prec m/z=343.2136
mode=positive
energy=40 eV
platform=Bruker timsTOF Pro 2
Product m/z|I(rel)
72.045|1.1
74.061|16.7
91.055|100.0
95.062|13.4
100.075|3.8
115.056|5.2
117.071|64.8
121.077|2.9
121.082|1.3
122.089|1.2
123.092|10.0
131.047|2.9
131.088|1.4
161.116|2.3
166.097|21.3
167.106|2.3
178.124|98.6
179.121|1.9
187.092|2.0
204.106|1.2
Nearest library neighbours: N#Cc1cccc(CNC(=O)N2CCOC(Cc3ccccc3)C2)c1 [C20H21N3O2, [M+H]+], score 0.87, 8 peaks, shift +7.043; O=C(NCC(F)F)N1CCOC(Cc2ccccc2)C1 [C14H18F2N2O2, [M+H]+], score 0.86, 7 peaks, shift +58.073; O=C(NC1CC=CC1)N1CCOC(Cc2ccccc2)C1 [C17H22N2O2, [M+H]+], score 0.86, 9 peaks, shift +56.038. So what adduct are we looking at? [M+H]+. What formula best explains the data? C19H26N4O2. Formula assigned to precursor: C19H27N4O2+. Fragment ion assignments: 178.124 C11H16NO+; 166.097 C8H12N3O+; 123.092 C7H11N2+; 117.071 C9H9+; 115.056 C9H7+; 95.062 C5H7N2+; 91.055 C7H7+; 74.061 C3H8NO+. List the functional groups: urea; benzene ring; morpholine; pyrazole. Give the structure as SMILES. Cc1[nH]ncc1CCCNC(=O)N1CCOC(Cc2ccccc2)C1. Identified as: 2-benzyl-N-[3-(5-methyl-1H-pyrazol-4-yl)propyl]morpholine-4-carboxamide.
